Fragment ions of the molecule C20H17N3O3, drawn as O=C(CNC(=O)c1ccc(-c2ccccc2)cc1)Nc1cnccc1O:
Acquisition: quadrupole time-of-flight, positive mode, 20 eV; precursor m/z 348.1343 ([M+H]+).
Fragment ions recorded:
[111.056,1000] <C5H7N2O+>;[181.065,154] <C13H9O+>;[238.086,33] <C15H12NO2+>;[330.124,106] <C20H16N3O2+>;[348.134,53] <C20H18N3O3+>
Ion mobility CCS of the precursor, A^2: 193.1
